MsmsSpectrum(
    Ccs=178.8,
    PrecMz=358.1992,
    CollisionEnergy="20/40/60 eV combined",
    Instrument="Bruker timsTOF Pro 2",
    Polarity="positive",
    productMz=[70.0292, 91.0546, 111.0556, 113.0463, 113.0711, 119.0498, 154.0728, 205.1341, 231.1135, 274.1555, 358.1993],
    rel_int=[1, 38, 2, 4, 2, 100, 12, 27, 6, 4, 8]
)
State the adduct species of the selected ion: [M+H]+
Composition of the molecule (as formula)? C17H23N7O2
Resolved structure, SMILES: Cc1ccc(C(=O)N2CCN(C(=O)NC(C)c3nnnn3C)CC2)cc1
